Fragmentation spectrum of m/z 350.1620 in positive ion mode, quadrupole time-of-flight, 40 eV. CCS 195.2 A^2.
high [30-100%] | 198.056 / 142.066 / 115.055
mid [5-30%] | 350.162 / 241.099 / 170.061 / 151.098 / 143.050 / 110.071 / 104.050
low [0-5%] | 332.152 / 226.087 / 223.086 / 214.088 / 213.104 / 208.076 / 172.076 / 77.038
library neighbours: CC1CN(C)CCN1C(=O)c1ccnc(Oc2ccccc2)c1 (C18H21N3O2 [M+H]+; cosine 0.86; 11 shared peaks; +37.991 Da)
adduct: [M+H]+
candidate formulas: C13H25Cl2N7 (-0.4 ppm), C19H19N5O2 (+2.4 ppm), C11H20F5N5O2 (+2.9 ppm); 55 CHNOPSFCl formulas within 10 ppm
formula: C19H19N5O2
rdbe: 13
smiles: CCc1nnc2n1CCN(C(=O)c1ccnc(Oc3ccccc3)c1)C2
